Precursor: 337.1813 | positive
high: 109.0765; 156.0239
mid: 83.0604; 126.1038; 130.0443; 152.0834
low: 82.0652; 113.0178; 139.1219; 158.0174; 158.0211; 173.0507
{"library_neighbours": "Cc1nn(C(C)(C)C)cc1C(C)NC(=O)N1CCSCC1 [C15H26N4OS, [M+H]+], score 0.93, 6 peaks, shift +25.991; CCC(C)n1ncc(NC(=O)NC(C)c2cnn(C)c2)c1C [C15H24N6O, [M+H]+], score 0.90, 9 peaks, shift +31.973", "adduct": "[M+H]+", "neutral_mass": "336.1732", "formula": "C15H24N6OS", "precursor_ion": "C15H25N6OS+", "fragments": "156.0239 C5H6N3OS+; 109.0765 C6H9N2+; 83.0604 C4H7N2+", "smiles": "CCc1nnc(NC(=O)NC(C)c2cn(C(C)(C)C)nc2C)s1", "instrument": "Bruker timsTOF Pro 2", "collision_energy": "40 eV", "ccs": "186.8"}
